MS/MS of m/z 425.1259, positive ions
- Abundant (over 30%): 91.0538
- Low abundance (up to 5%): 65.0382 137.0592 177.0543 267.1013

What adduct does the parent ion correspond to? [M+H]+
What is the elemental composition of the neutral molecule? C23H21ClN2O4
Rings/DBs: 14
Predicted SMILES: COc1cccc(C=NNC(=O)COc2ccc(Cl)cc2)c1OCc1ccccc1
Instrument: Orbitrap ID-X
CE: NCE 60
